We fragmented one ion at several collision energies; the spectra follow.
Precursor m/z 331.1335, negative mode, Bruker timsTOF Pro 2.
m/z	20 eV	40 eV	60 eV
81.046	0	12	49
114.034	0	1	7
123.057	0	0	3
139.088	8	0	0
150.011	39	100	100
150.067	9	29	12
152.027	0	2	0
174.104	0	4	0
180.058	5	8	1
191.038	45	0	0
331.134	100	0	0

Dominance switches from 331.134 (C17H20ClN4O-) to 150.011 (C8H5ClN-) across the collision energy range.
ADDUCT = [M-H]-
FRAGMENTS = 191.038 C10H8ClN2-; 150.067 C7H8N3O-; 150.011 C8H5ClN-; 81.046 C4H5N2-
FORMULA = C17H21ClN4O
SMILES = Cc1cc(C(=O)N2CCN(c3ccc(Cl)cc3)CC2(C)C)[nH]n1
